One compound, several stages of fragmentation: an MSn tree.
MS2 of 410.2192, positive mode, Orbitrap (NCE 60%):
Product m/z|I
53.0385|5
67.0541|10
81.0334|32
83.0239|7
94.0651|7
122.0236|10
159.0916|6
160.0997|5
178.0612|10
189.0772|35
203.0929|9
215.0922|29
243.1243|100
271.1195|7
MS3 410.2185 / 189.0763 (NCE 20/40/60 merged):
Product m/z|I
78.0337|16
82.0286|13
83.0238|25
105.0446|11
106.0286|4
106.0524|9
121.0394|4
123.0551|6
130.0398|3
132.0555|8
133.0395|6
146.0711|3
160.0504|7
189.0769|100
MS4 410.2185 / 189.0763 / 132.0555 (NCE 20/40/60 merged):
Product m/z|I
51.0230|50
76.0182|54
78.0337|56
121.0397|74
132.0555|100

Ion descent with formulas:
C22H28N5O3+, minus C13H19NO2 gives C9H9N4O+, minus C2H3NO gives C7H6N3+
{"adduct": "[M+H]+", "formula": "C22H27N5O3", "smiles": "Cc1noc(-c2ccc(N3CCCC(C(=O)NC(C)CCc4ccco4)C3)nc2)n1"}
